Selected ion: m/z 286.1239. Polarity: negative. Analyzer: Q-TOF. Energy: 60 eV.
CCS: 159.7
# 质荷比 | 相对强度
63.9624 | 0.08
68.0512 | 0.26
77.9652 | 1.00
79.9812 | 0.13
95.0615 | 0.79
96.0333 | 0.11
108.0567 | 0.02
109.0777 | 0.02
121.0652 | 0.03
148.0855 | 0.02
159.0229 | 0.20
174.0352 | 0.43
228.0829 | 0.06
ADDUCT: [M-H]-
FORMULA: C12H21N3O3S
SMILES: CCC1(NS(=O)(=O)c2c(C)cnn2C)CCOCC1
